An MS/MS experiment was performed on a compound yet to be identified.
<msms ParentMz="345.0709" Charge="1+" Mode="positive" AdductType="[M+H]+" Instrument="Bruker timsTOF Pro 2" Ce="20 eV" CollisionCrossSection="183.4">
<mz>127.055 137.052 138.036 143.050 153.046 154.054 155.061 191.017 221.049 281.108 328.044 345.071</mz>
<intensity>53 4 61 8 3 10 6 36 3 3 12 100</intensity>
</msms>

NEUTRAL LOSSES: H3N (ammonia) to 328.044
FORMULA: C17H13FN2O3S
SMILES: NC(=O)c1ccc(NS(=O)(=O)c2cccc3ccccc23)c(F)c1
NAME: 3-fluoro-4-(naphthalene-1-sulfonamido)benzamide
